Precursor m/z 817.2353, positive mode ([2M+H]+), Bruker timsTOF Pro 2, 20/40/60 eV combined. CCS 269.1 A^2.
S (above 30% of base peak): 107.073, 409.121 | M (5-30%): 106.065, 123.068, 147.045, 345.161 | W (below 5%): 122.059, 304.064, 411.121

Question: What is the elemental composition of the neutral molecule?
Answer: C22H20N2O4S
Question: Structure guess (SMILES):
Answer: c1ccc(NC(=O)c2ccc3c(c2)CCO3)cc1S(=O)(=O)N(C)c1ccccc1
